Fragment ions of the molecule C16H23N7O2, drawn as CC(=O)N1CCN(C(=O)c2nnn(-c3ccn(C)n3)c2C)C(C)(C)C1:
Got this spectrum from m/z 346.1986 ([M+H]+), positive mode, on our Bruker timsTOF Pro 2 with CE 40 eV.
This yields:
93.045 11 C5H5N2+
98.097 29 C6H12N+
107.061 13 C6H7N2+
109.077 19 C6H9N2+
120.056 9
121.040 9 C6H5N2O+
122.072 12
124.088 19
134.072 55
136.088 22
139.124 30 C8H15N2+
140.108 83 C8H14NO+
150.103 9
161.083 37 C8H9N4+
162.067 100 C8H8N3O+
164.082 53 C8H10N3O+
190.086 13
205.110 22 C10H13N4O+
233.115 13 C10H13N6O+
CCS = 181.1
